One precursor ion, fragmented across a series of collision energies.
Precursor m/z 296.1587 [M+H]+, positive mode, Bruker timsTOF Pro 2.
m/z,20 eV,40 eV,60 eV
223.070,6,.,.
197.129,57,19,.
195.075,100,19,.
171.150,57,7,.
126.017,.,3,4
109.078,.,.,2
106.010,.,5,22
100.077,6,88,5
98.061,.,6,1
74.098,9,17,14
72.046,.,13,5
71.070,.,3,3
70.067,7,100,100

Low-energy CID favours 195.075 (C7H10F3N2O+), whereas high-energy CID favours 70.067 (C4H8N+).
fragments: 197.129 C10H17N2O2+, 195.075 C7H10F3N2O+, 171.150 C9H19N2O+, 106.010 C3H2F2NO+, 100.077 C5H10NO+, 74.098 C4H12N+, 72.046 C3H6NO+, 70.067 C4H8N+
formula: C12H20F3N3O2
smiles: CCN(CC)C(=O)C1CCCN1C(=O)NCC(F)(F)F
name: N2,N2-diethyl-N1-(2,2,2-trifluoroethyl)pyrrolidine-1,2-dicarboxamide
